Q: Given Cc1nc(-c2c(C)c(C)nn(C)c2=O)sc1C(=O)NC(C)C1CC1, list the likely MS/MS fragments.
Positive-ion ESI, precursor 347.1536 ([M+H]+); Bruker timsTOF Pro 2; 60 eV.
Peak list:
135.056 5
136.022 9
138.038 10
164.017 7
164.083 100
165.054 5
179.065 5
207.060 21
234.071 10
236.086 17
262.065 6
279.092 8
